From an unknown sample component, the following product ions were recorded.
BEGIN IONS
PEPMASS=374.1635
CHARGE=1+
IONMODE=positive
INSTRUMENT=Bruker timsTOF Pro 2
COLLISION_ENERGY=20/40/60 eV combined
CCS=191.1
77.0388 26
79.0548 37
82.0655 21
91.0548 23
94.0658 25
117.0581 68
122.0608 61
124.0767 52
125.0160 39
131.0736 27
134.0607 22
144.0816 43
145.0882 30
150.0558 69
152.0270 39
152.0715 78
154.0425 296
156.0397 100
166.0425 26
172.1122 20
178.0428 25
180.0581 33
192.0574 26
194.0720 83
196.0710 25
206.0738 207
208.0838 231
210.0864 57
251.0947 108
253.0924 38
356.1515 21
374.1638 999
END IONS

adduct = [M+H]+
formula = C20H24ClN3O2
smiles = Cc1ccc(Cl)cc1N1CCC(CNC(=O)c2noc3c2CCCC3)C1
